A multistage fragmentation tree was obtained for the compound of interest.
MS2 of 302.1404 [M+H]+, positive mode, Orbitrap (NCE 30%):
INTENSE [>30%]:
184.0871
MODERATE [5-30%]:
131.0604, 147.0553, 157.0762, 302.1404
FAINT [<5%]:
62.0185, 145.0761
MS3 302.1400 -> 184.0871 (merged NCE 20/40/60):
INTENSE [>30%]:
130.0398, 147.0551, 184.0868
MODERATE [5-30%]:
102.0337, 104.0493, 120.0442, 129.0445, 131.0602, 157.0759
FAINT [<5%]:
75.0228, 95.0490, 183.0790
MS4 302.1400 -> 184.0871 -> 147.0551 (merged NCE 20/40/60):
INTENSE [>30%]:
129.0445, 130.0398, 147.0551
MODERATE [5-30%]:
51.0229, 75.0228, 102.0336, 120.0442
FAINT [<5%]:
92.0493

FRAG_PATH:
C18H16N5+ -(C7H6N2)-> C11H10N3+
formula	C18H15N5
smiles	c1(N2CC(n3cnc4ccccc43)C2)cnc2ccccc2n1
